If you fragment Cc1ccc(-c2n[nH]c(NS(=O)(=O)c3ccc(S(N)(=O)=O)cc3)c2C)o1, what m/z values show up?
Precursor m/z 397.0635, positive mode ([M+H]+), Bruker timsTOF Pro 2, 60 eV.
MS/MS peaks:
77.0389	34
91.0548	28
107.0610	32
117.0459	18
120.0456	19
121.0654	22
133.0730	30
134.0608	17
134.0722	86
144.0563	27
148.0874	17
160.0879	87
161.0715	21
162.0672	54
176.0827	100
208.0873	16
CCS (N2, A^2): 197.0
